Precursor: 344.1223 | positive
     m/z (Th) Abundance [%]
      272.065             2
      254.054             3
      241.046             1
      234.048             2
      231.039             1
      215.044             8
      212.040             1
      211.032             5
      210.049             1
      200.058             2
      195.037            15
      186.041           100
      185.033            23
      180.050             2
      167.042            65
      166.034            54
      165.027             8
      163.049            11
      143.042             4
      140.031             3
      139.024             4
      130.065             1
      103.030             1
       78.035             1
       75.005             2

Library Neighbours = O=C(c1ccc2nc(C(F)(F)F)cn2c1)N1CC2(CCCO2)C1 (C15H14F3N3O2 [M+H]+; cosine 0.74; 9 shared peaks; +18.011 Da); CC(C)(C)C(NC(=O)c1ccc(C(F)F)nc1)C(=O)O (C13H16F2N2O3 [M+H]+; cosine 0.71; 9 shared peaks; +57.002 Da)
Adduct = [M+H]+
Neutral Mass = 343.1144
Candidate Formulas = C16H20F2NO3P (+0.4 ppm), C15H16F3N3O3 (+1.9 ppm), C15H19F2N3O2S (-4.6 ppm), C10H14F5N7O (-8.7 ppm), C14H22N3O3PS (+9.0 ppm); 71 CHNOPSFCl formulas within 10 ppm
Formula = C15H16F3N3O3
Fragments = 254.054 C11H7F3N3O+; 186.041 C8H5F3N2+; 185.033 C8H4F3N2+
Smiles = COC1CC(CO)N(C(=O)c2ccc3nc(C(F)(F)F)cn3c2)C1
Instrument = Bruker timsTOF Pro 2
Collision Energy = 60 eV
Ccs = 178.2
